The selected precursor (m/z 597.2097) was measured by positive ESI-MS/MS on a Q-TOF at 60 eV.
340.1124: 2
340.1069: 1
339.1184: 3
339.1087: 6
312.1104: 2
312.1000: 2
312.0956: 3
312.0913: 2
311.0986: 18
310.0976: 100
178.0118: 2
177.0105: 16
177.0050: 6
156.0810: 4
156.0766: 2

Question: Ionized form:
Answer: [2M+Na]+
Question: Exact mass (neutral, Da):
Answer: 287.1092
Question: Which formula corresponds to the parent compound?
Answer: C15H17N3OS
Question: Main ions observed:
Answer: 177.0105 C8H5N2OS+
Question: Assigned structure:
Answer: Cc1csc(CNC(=O)N2CCc3ccccc3C2)n1
Question: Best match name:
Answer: N-[(4-methyl-1,3-thiazol-2-yl)methyl]-1,2,3,4-tetrahydroisoquinoline-2-carboxamide
